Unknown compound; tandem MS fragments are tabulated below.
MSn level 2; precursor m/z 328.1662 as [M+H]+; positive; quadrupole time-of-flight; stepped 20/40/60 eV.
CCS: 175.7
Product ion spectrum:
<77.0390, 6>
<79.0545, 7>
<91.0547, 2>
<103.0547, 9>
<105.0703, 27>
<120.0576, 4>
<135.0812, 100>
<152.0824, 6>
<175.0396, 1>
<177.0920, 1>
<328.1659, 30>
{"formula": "C18H21N3O3", "smiles": "CCCc1nc(-c2noc(CC(C)c3ccccc3OC)n2)co1"}
